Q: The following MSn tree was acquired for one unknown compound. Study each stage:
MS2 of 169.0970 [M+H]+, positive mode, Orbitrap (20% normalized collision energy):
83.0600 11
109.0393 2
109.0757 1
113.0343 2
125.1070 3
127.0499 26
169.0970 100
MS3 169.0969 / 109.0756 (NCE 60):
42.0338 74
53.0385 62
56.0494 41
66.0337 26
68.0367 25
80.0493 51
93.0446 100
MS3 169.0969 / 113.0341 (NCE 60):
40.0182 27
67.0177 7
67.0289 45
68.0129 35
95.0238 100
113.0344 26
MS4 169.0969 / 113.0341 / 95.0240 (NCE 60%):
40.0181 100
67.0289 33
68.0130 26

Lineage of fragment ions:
C8H13N2O2+, minus C2H4O2 gives C6H9N2+
C8H13N2O2+, minus C4H8 gives C4H5N2O2+, minus H2O gives C4H3N2O+
Formula: C8H12N2O2
Smiles: Cc1[nH]nc(C(C)C)c1C(=O)O
